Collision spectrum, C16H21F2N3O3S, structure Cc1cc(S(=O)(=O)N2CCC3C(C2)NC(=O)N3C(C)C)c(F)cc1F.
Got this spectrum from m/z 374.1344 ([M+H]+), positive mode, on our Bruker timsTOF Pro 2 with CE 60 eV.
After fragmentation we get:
strong (>30%): 127.036 [C7H5F2+] 143.031 190.997 [C7H5F2O2S+]
medium (5-30%): 80.050 82.065 [C5H8N+] 95.030 [C6H4F+] 98.048 [C4H6N2O+] 101.020 107.030 115.036 [C6H5F2+] 155.042
weak (<5%): 68.050 [C4H6N+] 85.040 [C3H5N2O+] 97.076 [C5H9N2+]
